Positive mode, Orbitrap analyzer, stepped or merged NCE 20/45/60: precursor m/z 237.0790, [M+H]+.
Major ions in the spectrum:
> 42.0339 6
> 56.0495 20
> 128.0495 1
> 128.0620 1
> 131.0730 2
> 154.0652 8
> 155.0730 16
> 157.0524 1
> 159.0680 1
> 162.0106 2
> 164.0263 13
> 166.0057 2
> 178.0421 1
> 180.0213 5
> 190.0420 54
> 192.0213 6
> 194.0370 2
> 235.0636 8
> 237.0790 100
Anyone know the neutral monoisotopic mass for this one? 236.0716. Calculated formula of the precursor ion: C12H14ClN2O+. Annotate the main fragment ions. 192.0213 C10H7ClNO+; 190.0420 C11H9ClN+; 180.0213 C9H7ClNO+; 164.0263 C9H7ClN+; 155.0730 C11H9N+; 154.0652 C11H8N+; 56.0495 C3H6N+; 42.0339 C2H4N+. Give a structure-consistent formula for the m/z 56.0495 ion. C3H6N+. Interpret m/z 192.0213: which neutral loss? C2H7N. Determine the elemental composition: C12H13ClN2O. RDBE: 7. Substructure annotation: lactam, secondary amine, benzene ring, piperidine, aryl chloride. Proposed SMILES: O=C1Nc2cc(Cl)ccc2C12CCNCC2.
